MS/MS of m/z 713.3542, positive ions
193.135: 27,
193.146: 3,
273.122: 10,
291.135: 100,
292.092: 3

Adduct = [2M+H]+
Formula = C20H24N2O4
Fragments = 291.135 C15H19N2O4+; 273.122 C15H17N2O3+; 193.135 C11H17N2O+
Smiles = CC(C)CNC(=O)c1ccc(NC(=O)C2C3C=CC(C3)C2C(=O)O)cc1
Name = 3-({4-[(2-methylpropyl)carbamoyl]phenyl}carbamoyl)bicyclo[2.2.1]hept-5-ene-2-carboxylic acid
Instrument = Bruker timsTOF Pro 2
Collision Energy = 60 eV
Ccs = 261.8
